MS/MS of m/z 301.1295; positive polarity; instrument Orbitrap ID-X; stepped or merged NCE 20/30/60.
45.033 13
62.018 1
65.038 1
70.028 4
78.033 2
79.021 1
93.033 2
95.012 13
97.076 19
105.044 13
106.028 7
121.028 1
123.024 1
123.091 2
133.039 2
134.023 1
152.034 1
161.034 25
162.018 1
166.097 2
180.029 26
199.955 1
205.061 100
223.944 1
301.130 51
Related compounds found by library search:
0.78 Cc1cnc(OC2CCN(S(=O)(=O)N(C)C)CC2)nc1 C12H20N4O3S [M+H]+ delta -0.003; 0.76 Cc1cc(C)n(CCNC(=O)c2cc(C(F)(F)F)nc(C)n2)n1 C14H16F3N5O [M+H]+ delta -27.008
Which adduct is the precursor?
[M+H]+
Proposed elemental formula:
C15H16N4O3
Total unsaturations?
10
Proposed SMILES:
c1(C(=O)NCCn2nc(C)cc2C)cc(-c2ccco2)on1
